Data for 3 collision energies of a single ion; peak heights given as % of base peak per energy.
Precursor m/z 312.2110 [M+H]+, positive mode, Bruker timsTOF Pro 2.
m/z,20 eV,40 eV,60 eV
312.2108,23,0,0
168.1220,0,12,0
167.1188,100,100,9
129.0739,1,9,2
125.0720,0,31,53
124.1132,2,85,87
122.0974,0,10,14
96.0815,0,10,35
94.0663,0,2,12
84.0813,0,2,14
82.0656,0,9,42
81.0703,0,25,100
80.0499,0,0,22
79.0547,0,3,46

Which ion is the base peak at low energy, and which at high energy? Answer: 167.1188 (C9H15N2O+) and 81.0703 (C6H9+), respectively.
formula: C16H29N3OS
smiles: C=CCN1CCC(NC(=O)NC2CCCCC2SC)CC1
name: 3-[2-(methylsulfanyl)cyclohexyl]-1-[1-(prop-2-en-1-yl)piperidin-4-yl]urea
